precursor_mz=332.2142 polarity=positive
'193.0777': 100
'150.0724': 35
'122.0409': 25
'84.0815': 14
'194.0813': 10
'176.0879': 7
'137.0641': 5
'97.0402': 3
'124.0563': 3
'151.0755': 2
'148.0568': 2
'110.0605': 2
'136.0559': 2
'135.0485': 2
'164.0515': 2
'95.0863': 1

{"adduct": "[M+H]+", "neutral_mass": "331.2060", "formula": "C19H26FN3O", "fragments": "193.0777 C10H10FN2O+; 150.0724 C9H9FN+; 122.0409 C7H5FN+", "groups": "aniline nitrogen; urea; benzene ring; piperidine; aryl fluoride", "smiles": "O=C(NCC1(C2CC2)CC1)N1CCC(Nc2ccccc2F)CC1", "instrument": "Bruker timsTOF Pro 2", "collision_energy": "40 eV", "ccs": "181.4"}
